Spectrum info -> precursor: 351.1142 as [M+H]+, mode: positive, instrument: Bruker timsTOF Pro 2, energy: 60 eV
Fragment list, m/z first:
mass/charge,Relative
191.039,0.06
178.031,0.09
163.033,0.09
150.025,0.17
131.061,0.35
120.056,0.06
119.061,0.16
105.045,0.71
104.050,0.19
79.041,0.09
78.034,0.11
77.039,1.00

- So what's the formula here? C16H14N8S
- Structure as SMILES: Cn1c(SCc2nnnn2-c2ccccc2)nnc1-c1ccncc1
